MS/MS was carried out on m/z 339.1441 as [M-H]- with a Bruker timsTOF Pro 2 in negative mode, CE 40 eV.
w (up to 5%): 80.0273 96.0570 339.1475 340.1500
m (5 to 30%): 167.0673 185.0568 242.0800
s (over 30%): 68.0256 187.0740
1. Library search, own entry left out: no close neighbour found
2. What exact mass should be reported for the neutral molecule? 340.1511
3. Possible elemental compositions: C16H19F3N4O (+0.8 ppm), C16H27F3S2 (+2.2 ppm), C13H26ClFN4OS (+4.1 ppm), C17H28Cl2F2 (-6.6 ppm); 53 CHNOPSFCl formulas within 10 ppm
4. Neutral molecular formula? C16H19F3N4O
5. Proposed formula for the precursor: C16H18F3N4O-
6. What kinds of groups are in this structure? amide, benzene ring, trifluoromethyl
7. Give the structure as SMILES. CC(C(=O)NCC(C)(C)c1cccc(C(F)(F)F)c1)n1cncn1
